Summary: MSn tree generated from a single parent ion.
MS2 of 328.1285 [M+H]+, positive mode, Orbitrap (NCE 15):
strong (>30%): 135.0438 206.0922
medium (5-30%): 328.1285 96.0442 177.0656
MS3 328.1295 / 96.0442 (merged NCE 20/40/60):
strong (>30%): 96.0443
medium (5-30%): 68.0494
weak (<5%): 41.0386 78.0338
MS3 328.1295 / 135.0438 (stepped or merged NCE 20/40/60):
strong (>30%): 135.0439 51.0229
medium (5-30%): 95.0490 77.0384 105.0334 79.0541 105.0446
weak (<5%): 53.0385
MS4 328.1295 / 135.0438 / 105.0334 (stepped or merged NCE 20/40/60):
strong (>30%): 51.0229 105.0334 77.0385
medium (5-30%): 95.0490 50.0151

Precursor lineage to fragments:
C17H18N3O4+, minus C12H12N2O3 gives C5H6NO+
C17H18N3O4+, minus C9H11N3O2 gives C8H7O2+, minus CH2O gives C7H5O+
formula	C17H17N3O4
smiles	c1ccncc1OC1CN(C(=O)NCc2ccc3c(c2)OCO3)C1
